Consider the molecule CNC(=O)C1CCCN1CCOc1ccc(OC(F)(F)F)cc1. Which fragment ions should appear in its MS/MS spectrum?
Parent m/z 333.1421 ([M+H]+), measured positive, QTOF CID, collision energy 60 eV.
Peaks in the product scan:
> 96.0816 1.000 "C6H10N+"
> 82.0658 0.260 "C5H8N+"
> 91.0551 0.231
> 95.0299 0.110
> 68.0504 0.067 "C4H6N+"
> 274.1055 0.048 "C13H15F3NO2+"
> 109.0457 0.039
> 119.0499 0.034
